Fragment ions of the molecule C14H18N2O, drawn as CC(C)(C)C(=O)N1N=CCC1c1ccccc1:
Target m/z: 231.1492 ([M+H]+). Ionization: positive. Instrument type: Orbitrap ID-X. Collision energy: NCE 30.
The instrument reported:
231.1496:35[C14H19N2O+] 147.0914:14[C9H11N2+] 130.0649:24[C9H8N+] 127.0863:5[C6H11N2O+] 115.0539:100[C9H7+] 103.0539:17[C8H7+] 69.0444:9[C3H5N2+] 57.0696:81[C4H9+]
